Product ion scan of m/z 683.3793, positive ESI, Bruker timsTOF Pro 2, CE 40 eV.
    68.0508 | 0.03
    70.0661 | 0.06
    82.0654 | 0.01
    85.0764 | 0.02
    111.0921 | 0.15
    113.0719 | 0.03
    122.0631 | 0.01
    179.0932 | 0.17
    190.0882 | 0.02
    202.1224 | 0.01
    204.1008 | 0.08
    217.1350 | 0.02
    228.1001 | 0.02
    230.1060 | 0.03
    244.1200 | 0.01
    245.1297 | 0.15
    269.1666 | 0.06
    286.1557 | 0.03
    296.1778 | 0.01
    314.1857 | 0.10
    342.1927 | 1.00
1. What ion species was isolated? [2M+H]+
2. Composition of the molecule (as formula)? C18H23N5O2
3. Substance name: 6,8-dimethyl-4-[5-methyl-1-(pyrrolidin-3-yl)-1H-1,2,3-triazole-4-carbonyl]-3,4-dihydro-2H-1,4-benzoxazine
4. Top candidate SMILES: Cc1cc(C)c2c(c1)N(C(=O)c1nnn(C3CCNC3)c1C)CCO2
